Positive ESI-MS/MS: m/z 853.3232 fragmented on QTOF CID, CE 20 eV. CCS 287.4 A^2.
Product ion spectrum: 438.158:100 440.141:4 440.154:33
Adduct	[2M+Na]+
Formula	C22H26ClN3O3
Precursor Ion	C44H52Cl2N6NaO6+
